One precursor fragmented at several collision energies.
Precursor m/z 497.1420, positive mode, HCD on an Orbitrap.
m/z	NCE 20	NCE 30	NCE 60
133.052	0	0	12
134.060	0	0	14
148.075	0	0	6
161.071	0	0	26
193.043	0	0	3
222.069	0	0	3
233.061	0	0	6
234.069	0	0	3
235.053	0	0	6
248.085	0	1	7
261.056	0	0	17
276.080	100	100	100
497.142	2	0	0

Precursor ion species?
[M+H]+
Note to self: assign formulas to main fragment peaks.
276.080 C13H14N3O2S+
Identify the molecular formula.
C23H24N6O3S2
SMILES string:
COc1ccc(-c2nnc(SCC(=O)CSc3nnc(-c4ccc(OC)cc4)n3C)n2C)cc1
